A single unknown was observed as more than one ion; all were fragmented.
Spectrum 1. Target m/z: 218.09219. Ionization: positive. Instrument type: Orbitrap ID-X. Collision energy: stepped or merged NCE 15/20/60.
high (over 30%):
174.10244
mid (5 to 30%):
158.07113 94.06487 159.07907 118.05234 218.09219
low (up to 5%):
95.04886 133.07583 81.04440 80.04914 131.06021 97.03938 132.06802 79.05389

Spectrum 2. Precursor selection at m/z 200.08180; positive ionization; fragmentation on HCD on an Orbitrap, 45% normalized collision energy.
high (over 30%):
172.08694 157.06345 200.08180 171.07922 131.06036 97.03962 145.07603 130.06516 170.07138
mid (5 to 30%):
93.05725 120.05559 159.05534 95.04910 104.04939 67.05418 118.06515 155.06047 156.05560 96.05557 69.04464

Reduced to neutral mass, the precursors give 217.0849 from 218.09219 as [M+H]+, 217.0851 from 200.08180 as [M+H-H2O]+.
From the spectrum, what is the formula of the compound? C11H11N3O2
Assigned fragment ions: from the [M+H]+ precursor, 174.10244 C10H12N3+, 159.07907 C9H9N3+, 158.07113 C9H8N3+, 94.06487 C6H8N+, 81.04440 C4H5N2+
What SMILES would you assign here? O=C(O)c1cc(C)n(-c2ncccn2)c1C
